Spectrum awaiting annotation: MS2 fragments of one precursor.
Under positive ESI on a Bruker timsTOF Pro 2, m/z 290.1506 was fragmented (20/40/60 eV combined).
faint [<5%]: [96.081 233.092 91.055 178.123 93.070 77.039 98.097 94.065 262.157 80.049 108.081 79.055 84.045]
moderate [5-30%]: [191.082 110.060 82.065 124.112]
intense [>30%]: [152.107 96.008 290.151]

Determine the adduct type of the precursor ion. [M+H]+
What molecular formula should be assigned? C15H19N3O3
Resolved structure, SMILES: O=C(c1ccon1)N1CCC2C(CCC(=O)N2C2CC2)C1
